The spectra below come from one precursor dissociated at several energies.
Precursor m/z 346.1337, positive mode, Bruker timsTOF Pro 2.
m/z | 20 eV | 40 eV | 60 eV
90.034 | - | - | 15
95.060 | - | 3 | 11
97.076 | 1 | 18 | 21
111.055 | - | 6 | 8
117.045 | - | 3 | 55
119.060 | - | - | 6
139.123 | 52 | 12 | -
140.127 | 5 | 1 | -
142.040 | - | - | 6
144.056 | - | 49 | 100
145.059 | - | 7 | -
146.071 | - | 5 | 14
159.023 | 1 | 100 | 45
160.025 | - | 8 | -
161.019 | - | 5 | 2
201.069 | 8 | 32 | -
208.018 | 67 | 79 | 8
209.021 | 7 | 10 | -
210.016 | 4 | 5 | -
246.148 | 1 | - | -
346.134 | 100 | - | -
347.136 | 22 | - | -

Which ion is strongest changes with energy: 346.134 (C16H20N5O2S+) at the low end, 144.056 (C8H6N3+) at the high end.
{"adduct": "[M+H]+", "formula": "C16H19N5O2S", "name": "3,5-dimethyl-N-(1,5-naphthyridin-4-yl)-1-(propan-2-yl)-1H-pyrazole-4-sulfonamide", "smiles": "Cc1nn(C(C)C)c(C)c1S(=O)(=O)Nc1ccnc2cccnc12"}
